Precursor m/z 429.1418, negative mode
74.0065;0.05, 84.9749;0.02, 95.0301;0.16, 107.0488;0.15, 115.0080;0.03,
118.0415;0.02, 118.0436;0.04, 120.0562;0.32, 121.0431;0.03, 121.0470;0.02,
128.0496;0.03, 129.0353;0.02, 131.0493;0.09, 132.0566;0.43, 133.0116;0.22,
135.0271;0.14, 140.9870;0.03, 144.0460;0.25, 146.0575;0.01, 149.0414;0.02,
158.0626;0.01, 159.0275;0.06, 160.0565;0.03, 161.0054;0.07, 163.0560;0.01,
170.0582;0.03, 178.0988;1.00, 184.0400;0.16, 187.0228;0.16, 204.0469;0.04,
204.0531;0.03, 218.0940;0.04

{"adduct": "[M-H]-", "candidate_formulas": "C21H23FN4O3S (+3.7 ppm), C15H32Cl2N6S2 (-3.8 ppm), C17H22N10S2 (+4.8 ppm), C15H28FN2O9P (-6.0 ppm), C17H29Cl2F5O2 (+6.0 ppm); 213 CHNOPSFCl formulas within 10 ppm", "formula": "C21H23FN4O3S", "fragments": "178.0988 C9H12N3O-; 132.0566 C7H6N3-; 120.0562 C6H6N3-", "smiles": "O=C(Nc1ccc(N2CCOCC2)cn1)C1CSC(Cc2ccccc2F)C(=O)N1", "instrument": "Bruker timsTOF Pro 2", "collision_energy": "60 eV", "ccs": "215.4"}
